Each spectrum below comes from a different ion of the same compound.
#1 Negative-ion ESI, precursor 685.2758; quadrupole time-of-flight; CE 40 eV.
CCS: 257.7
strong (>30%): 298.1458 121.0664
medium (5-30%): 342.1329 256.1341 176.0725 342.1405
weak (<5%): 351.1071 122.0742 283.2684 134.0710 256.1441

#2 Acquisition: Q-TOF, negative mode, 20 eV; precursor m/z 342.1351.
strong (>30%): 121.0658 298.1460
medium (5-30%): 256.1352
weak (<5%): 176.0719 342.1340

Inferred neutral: 343.1415 from 685.2758 as [2M-H]-, 343.1424 from 342.1351 as [M-H]-
From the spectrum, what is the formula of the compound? C19H21NO5
Which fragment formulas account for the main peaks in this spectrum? from the [2M-H]- precursor, 342.1329 C19H20NO5-, 298.1458 C18H20NO3-, 256.1341 C16H18NO2-, 176.0725 C10H10NO2-, 121.0664 C8H9O-
Which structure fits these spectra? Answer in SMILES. Cc1cccc(C)c1OC1CCN(C(=O)c2ccc(C(=O)O)o2)CC1
Compound: 5-[4-(2,6-dimethylphenoxy)piperidine-1-carbonyl]furan-2-carboxylic acid
